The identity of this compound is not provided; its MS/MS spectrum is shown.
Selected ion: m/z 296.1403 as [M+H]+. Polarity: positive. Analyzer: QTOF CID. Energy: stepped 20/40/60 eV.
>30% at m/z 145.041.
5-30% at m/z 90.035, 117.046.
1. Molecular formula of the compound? C17H17N3O2
2. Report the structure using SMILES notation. COCCc1ccccc1NC(=O)c1cnn2ccccc12
3. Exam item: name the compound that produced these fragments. N-[2-(2-methoxyethyl)phenyl]pyrazolo[1,5-a]pyridine-3-carboxamide
